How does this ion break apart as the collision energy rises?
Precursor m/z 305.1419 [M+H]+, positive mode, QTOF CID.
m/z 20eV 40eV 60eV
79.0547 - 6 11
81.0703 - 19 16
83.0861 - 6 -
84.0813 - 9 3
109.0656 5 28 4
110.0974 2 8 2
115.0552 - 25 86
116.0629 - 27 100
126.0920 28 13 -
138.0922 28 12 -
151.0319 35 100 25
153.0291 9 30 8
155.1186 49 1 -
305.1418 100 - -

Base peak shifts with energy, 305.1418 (C17H22ClN2O+) first, then 116.0629 (C9H8+) at the top of the ramp.
1. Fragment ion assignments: 155.1186 C8H15N2O+; 151.0319 C9H8Cl+; 138.0922 C8H12NO+; 126.0920 C7H12NO+; 116.0629 C9H8+; 115.0552 C9H7+; 109.0656 C7H9O+; 81.0703 C6H9+
2. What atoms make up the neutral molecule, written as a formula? C17H21ClN2O
3. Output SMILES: O=C(NC1CCc2c(Cl)cccc21)C1CC12CCNCC2
